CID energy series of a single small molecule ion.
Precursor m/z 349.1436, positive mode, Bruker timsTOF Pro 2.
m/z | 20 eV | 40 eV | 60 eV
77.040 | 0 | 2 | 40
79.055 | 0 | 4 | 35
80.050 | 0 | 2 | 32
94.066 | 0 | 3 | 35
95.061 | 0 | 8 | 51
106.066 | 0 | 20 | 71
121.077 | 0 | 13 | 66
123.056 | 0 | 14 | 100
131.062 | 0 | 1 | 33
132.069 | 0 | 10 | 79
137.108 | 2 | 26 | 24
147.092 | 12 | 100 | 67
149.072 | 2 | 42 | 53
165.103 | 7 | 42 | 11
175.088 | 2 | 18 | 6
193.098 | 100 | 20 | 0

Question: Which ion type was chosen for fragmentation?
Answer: [M+H]+
Question: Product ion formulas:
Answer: 193.098 C10H13N2O2+; 165.103 C9H13N2O+; 149.072 C8H9N2O+; 147.092 C9H11N2+; 137.108 C8H13N2+; 132.069 C8H8N2+; 121.077 C7H9N2+; 106.066 C7H8N+
Question: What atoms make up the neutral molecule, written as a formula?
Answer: C17H21ClN4O2
Question: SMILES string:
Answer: CC(NC(=O)c1cn(C)nc1C1CCOCC1)c1ccc(Cl)cn1
